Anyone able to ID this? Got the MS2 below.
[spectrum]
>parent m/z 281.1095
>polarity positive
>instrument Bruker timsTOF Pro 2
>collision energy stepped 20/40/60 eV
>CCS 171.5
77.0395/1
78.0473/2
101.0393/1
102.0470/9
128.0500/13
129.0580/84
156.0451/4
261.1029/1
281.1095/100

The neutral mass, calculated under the [M+H]+ assumption, is 281.1095 - 1.0073 = 280.1022 Da.
30 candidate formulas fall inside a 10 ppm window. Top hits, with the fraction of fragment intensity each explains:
C14H14F2N2O2 -0.4 ppm, 100%
C7H14F2N8S -2.8 ppm, 100%
C17H13FN2O +3.7 ppm, 100%
C7H11F3N8O +5.1 ppm, 100%
C14H17FN2OS -8.3 ppm, 100%
Fragments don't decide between C17H13FN2O and C14H14F2N2O2 here. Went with C17H13FN2O (+3.7 ppm, RDBE 12).
Interpreting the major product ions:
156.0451 C10H6NO+, loss of C7H8FN
128.0500 C9H6N+, loss of C8H8FNO
Cleaved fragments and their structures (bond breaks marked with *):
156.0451 *C(=O)c1ccc2ncccc2c1
128.0500 *c1ccc2ncccc2c1
The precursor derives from N-(2-fluoro-5-methylphenyl)quinoline-6-carboxamide (C17H13FN2O), SMILES Cc1ccc(F)c(NC(=O)c2ccc3ncccc3c2)c1.
